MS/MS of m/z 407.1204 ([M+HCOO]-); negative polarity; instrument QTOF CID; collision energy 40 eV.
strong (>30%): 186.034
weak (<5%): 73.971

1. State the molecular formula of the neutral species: C14H20F2N4O3S
2. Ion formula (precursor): C15H21F2N4O5S-
3. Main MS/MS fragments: 186.034 C6H8N3O2S-
4. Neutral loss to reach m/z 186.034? C9H13F2NO3
5. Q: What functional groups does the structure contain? amide, morpholine
6. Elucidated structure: O=C(COc1nsnc1N1CCOCC1)NCC1CCCC1(F)F
